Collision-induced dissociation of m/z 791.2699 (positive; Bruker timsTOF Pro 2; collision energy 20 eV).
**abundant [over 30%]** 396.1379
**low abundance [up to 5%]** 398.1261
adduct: [2M+H]+
neutral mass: 395.1304
formula: C21H21N3O3S
fragments: 396.1379 C21H22N3O3S+
rdbe: 13
